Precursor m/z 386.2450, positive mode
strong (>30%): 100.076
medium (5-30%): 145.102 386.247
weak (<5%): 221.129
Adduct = [M+H]+
Candidate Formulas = C22H31N3O3 (+3.1 ppm), C20H28FN7 (-3.4 ppm), C14H36ClN7OS (-3.5 ppm), C14H35N5O5S (+4.8 ppm); 23 CHNOPSFCl formulas within 5 ppm
Formula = C22H31N3O3
Diagnostic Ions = 100.076 = methylene-morpholinium
Smiles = Cc1cc(C)cc(C2(C(=O)N3CCN(C(=O)CN4CCOCC4)CC3)CC2)c1
Instrument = Orbitrap ID-X
Collision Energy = NCE 30
